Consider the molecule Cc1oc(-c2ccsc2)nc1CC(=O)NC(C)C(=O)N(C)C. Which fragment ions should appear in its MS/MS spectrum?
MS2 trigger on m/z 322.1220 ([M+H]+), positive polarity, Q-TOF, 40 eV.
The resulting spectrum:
mzs = { 110.007,110.991,178.033,206.028,249.070 };
intensities = { 12,7,99,100,5 };
